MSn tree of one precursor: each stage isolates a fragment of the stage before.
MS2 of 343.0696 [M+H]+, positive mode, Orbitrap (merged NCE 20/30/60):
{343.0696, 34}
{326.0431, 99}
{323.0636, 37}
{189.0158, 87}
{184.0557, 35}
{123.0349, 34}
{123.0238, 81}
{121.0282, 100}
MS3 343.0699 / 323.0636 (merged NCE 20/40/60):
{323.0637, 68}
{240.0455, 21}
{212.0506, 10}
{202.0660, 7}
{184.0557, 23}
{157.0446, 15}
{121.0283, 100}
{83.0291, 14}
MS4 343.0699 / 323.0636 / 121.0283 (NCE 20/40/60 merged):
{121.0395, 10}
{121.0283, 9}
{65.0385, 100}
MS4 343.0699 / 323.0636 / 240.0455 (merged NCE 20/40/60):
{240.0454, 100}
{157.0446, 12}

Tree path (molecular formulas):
C15H11F4N2O3+, minus FH gives C15H10F3N2O3+, minus C8H5F3N2O gives C7H5O2+
C15H11F4N2O3+, minus FH gives C15H10F3N2O3+, minus CH3F2NO gives C14H7FNO2+
1. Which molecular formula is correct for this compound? C15H10F4N2O3
2. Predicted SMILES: NC(=O)c1cc(NC(=O)c2ccccc2OC(F)(F)F)ccc1F
3. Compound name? 2-fluoro-5-[2-(trifluoromethoxy)benzamido]benzamide
